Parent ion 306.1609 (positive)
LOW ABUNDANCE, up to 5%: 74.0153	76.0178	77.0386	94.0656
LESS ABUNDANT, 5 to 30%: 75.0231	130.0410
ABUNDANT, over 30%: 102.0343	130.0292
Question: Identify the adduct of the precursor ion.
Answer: [M+H]+
Question: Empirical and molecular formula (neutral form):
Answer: C19H19N3O
Question: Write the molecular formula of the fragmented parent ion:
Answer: C19H20N3O+
Question: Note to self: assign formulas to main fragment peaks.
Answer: 130.0292 C8H4NO+, 102.0343 C7H4N+, 75.0231 C6H3+
Question: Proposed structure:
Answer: N#Cc1ccc(C(=O)N2CCC(Nc3ccccc3)CC2)cc1
Question: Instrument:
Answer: Bruker timsTOF Pro 2
Question: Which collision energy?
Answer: 60 eV
Question: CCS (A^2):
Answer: 177.5
